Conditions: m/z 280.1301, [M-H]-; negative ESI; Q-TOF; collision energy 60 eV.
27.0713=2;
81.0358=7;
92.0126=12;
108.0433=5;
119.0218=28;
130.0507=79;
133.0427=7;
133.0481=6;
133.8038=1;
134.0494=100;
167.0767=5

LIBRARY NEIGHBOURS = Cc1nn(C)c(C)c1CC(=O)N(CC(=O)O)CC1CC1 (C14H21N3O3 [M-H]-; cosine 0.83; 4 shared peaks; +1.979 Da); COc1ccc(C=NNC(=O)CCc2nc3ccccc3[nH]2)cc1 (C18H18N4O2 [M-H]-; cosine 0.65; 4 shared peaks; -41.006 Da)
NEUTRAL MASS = 281.1376
FORMULA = C13H19N3O4
PRECURSOR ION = C13H18N3O4-
SMILES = c1(C)nn(C)c(C)c1CC(=O)N1CCOCC1C(=O)O
